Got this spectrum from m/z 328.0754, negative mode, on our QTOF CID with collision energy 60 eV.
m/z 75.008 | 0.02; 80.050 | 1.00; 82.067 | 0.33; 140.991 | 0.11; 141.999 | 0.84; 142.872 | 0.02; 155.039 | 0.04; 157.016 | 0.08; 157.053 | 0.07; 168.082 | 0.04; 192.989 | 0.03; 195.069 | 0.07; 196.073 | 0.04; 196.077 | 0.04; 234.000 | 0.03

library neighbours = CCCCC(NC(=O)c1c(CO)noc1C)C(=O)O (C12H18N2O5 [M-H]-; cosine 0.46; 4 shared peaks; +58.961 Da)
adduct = [M-H]-
formula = C15H17ClFNO4
fragments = 141.999 C7H4ClF-; 140.991 C7H3ClF-; 82.067 C5H8N-; 80.050 C5H6N-
smiles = COCC1(C(=O)O)CCCN1C(=O)c1ccc(C)c(Cl)c1F
